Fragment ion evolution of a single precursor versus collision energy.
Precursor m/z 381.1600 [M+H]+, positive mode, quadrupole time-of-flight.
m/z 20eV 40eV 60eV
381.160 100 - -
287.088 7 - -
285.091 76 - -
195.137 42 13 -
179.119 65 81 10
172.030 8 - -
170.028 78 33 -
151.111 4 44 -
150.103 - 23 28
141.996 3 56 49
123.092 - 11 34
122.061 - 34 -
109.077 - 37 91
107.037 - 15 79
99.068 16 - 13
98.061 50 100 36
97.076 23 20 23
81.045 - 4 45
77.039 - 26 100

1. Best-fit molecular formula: C17H24N4O4S
2. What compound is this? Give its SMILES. c1nn(CC)cc1C1OCCCC1NS(=O)(=O)c1ccc(OCC)nc1
